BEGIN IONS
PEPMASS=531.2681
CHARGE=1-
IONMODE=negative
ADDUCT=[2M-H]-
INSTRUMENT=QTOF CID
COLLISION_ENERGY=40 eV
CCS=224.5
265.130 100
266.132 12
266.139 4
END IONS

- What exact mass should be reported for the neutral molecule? 266.1379
- Identify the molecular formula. C12H18N4O3
- How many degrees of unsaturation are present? 6
